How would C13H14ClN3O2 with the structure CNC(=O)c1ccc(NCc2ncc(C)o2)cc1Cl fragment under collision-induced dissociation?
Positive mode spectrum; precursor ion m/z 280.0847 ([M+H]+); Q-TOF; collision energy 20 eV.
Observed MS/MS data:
(84.044 5) (C4H6NO+)
(96.045 72) (C5H6NO+)
(128.027 3) (C6H7ClN+)
(154.006 11) (C7H5ClNO+)
(185.048 100) (C8H10ClN2O+)
(197.048 5) (C9H10ClN2O+)
(223.064 5) (C11H12ClN2O+)
(249.043 16) (C12H10ClN2O2+)
(280.085 3) (C13H15ClN3O2+)
CCS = 165.0
